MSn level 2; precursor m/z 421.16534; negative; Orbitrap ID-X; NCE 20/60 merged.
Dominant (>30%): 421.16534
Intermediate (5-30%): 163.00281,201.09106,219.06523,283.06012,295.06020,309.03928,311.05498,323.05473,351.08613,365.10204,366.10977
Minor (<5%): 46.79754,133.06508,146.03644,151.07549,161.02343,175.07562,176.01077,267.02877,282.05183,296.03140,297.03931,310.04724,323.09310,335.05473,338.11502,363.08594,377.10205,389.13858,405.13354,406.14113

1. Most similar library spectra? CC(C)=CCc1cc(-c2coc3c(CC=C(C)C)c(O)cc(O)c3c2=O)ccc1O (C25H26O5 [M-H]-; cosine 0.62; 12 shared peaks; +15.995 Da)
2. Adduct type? [M-H]-
3. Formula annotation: C25H26O6
4. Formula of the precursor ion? C25H25O6-
5. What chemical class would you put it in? Phenylpropanoids and polyketides > Flavonoids
6. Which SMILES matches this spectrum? CC(C)=CCc1cc(-c2cc(=O)c3c(O)cc(O)c(CC=C(C)C)c3o2)cc(O)c1O
7. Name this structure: Epimedokoreanin B
